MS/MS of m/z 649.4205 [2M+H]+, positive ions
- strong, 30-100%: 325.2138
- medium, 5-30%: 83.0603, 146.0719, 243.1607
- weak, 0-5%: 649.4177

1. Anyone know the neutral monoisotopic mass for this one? 324.2062
2. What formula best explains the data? C18H24N6
3. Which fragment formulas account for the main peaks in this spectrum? 325.2138 C18H25N6+, 243.1607 C14H19N4+, 146.0719 C8H8N3+, 83.0603 C4H7N2+
4. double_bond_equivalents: 10
5. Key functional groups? tertiary amine, nitrile, pyridine, piperidine, imidazole
6. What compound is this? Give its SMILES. c1ncn(C)c1C1C(CN(C)c2ccc(C#N)nc2)CCCN1C
7. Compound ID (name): 5-[methyl({[(2R,3S)-1-methyl-2-(1-methyl-1H-imidazol-5-yl)piperidin-3-yl]methyl})amino]pyridine-2-carbonitrile
8. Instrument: Bruker timsTOF Pro 2
9. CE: 20/40/60 eV combined
10. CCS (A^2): 246.4
